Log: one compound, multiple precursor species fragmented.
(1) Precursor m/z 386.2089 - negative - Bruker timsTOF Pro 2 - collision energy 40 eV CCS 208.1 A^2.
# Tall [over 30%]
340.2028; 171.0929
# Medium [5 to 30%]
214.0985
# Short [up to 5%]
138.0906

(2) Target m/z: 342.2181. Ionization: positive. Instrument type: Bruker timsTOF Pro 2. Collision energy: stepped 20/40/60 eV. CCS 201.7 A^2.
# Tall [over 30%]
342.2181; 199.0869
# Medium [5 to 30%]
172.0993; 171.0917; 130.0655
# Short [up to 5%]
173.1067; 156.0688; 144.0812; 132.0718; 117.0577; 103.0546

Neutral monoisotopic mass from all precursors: 341.2107 from 386.2089 as [M+HCOO]-; 341.2108 from 342.2181 as [M+H]+.
formula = C20H27N3O2
fragments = from the [M+H]+ precursor, 199.0869 C12H11N2O+; 173.1067 C11H13N2+; 172.0993 C11H12N2+; 171.0917 C11H11N2+; 130.0655 C9H8N+
smiles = Cc1cc(C)n(-c2ccc(C(=O)NCC3CC(C)OC(C)C3)cc2)n1
